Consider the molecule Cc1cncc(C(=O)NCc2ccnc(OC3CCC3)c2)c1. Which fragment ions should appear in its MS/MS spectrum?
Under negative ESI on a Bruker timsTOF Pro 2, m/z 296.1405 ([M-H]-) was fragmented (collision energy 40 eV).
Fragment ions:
strong (>30%): 92.050 93.022 148.076
medium (5-30%): 94.030 121.040 148.026 149.035
weak (<5%): 120.044 147.021 175.052 241.097 242.093
